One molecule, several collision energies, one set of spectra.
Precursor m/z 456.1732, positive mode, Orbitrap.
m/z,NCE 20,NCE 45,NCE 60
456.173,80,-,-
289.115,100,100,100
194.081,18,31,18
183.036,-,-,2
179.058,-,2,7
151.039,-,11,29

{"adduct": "[M]+", "fragments": "289.115 C20H18P+; 194.081 C10H12NO3+; 151.039 C8H7O3+", "formula": "C28H27NO3P+", "smiles": "COc1cc(C(=O)NCC[P+](c2ccccc2)(c2ccccc2)c2ccccc2)ccc1O"}
